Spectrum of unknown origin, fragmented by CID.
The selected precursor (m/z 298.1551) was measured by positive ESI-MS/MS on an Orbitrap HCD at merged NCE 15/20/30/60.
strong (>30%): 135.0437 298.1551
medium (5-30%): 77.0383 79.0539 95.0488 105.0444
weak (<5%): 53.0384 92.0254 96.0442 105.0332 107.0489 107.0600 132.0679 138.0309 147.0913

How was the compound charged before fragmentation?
[M+H]+
Determine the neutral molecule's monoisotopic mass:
297.1477
Precursor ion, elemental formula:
C17H20N3O2+
Top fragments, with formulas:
135.0437 C8H7O2+; 105.0444 C6H5N2+; 95.0488 C6H7O+; 79.0539 C6H7+; 77.0383 C6H5+
Peak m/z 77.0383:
C6H5+
Mass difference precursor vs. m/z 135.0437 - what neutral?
C9H13N3
Diagnostic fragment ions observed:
135.0437 = methylenedioxybenzyl or methoxybenzoyl, 77.0383 = phenyl
Give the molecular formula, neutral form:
C17H19N3O2
From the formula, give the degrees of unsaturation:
10
Substructures:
amide; methoxy; benzene ring; pyridine; pyrrolidine
Translate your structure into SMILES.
COc1ccccc1C(=O)NC1CCN(c2ccccn2)C1
Best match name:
2-methoxy-N-[1-(pyridin-2-yl)pyrrolidin-3-yl]benzamide
